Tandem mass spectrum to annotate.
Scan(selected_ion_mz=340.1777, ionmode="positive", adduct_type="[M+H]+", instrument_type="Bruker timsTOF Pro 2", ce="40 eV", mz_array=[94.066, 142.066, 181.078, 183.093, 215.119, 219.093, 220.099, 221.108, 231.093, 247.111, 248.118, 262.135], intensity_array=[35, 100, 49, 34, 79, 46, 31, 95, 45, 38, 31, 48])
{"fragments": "221.108 C15H13N2+, 219.093 C15H11N2+, 215.119 C13H15N2O+, 181.078 C12H9N2+, 142.066 C10H8N+", "formula": "C18H21N5O2", "groups": "alcohol, methoxy, aniline nitrogen, benzene ring, pyridine, pyrrolidine", "smiles": "COC1CN(c2nc3ccccc3cc2CO)CC1c1cn(C)nn1"}
